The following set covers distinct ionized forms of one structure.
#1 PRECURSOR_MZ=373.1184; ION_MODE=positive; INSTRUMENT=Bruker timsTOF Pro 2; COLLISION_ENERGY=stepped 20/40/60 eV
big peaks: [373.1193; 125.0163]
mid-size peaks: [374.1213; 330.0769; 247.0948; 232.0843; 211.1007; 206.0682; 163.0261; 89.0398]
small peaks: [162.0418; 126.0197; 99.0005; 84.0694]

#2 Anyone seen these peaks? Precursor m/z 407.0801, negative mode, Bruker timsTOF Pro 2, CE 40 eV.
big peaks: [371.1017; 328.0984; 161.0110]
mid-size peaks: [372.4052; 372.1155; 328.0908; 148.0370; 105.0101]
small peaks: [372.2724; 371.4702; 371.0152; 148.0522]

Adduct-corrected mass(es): 372.1111 from 373.1184 as [M+H]+; 372.1107 from 407.0801 as [M+Cl]-.
formula: C17H17ClN6O2
fragments: from the [M+H]+ precursor, 330.0769 C15H13ClN5O2+; 211.1007 C11H16ClN2+; 162.0418 C6H4N5O+; 125.0163 C7H6Cl+; 89.0398 C7H5+
smiles: O=C(c1n[nH]c2c(=O)[nH]cnc12)N1CCN(Cc2cccc(Cl)c2)CC1
